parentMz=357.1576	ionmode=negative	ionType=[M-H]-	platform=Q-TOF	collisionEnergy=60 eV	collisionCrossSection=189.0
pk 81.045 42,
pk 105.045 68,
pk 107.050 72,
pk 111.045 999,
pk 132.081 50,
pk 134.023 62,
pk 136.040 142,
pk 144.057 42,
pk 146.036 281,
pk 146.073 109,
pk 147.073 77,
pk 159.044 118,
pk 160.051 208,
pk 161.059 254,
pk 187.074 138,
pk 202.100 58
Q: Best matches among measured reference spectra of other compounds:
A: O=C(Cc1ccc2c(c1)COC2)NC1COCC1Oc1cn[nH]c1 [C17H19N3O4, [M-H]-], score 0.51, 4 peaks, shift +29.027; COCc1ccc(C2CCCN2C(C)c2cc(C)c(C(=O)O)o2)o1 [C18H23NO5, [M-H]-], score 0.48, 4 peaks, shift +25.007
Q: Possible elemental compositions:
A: C12H28Cl2N6O2 (-0.6 ppm), C18H22N4O4 (+2.2 ppm), C10H27ClN8O2S (-4.9 ppm), C14H28ClFN2O5 (-6.1 ppm), C15H32ClFN2S2 (-8.6 ppm); 64 CHNOPSFCl formulas within 10 ppm
Q: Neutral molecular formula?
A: C18H22N4O4
Q: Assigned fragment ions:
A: 160.051 C8H6N3O-; 146.073 C8H8N3-; 146.036 C7H4N3O-; 136.040 C7H6NO2-; 134.023 C7H4NO2-; 111.045 C6H7O2-; 107.050 C7H7O-; 105.045 C6H5N2-
Q: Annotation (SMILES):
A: COCc1ccc(C(=O)NC2CC(=O)N(C3CC3)C2c2ccnn2C)o1
